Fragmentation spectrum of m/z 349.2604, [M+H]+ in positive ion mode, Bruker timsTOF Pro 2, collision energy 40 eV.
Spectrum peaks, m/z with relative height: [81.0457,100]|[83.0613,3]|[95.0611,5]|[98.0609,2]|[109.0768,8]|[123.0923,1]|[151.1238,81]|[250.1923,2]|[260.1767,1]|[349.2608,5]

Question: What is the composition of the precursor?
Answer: C19H33N4O2+
Question: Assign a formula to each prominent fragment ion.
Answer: 151.1238 C9H15N2+; 109.0768 C6H9N2+; 95.0611 C5H7N2+; 81.0457 C4H5N2+
Question: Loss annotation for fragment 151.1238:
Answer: C10H18N2O2
Question: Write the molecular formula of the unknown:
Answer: C19H32N4O2
Question: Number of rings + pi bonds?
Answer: 6
Question: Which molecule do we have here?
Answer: 1-{[1-(pentan-3-yl)-1H-pyrazol-3-yl]methyl}-3-(pyrrolidine-1-carbonyl)piperidin-3-ol
Question: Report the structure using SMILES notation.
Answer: CCC(CC)n1ccc(CN2CCCC(O)(C(=O)N3CCCC3)C2)n1
